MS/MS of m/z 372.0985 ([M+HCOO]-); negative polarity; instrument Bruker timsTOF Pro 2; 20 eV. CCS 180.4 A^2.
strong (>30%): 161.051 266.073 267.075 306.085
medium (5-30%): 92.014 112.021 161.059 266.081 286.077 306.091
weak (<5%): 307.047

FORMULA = C15H13F4N3O
SMILES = NC(=O)C1CN(c2ccc3ccc(F)cc3n2)CC1C(F)(F)F
